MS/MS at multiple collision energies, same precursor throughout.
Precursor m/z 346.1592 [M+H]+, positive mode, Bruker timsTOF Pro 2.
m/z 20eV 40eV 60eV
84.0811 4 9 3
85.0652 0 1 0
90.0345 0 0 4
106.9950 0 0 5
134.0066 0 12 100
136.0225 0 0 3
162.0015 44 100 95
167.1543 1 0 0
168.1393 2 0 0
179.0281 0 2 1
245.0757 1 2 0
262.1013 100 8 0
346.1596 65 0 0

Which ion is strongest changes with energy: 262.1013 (C13H16N3OS+) at the low end, 134.0066 (C7H4NS+) at the high end.
1. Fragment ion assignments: 262.1013 C13H16N3OS+, 162.0015 C8H4NOS+, 134.0066 C7H4NS+
2. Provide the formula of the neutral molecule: C18H23N3O2S
3. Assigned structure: CC(C)CC(=O)N1CCC(NC(=O)c2ccc3ncsc3c2)CC1
